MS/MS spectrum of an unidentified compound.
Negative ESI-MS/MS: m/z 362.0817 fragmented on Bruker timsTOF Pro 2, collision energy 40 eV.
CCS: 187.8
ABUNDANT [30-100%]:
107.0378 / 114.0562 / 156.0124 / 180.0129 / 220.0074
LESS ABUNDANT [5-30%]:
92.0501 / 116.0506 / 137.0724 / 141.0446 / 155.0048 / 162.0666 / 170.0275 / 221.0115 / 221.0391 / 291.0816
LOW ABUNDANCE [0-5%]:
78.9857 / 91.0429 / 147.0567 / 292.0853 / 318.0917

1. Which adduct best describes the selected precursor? [M-H]-
2. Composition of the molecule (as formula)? C16H17N3O5S
3. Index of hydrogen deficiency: 10
4. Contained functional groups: carboxylic acid, amide, sulfone, benzene ring, pyrrolidine, pyrazole
5. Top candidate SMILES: CS(=O)(=O)c1ccccc1-n1cc(C(=O)N2CCCC2C(=O)O)cn1
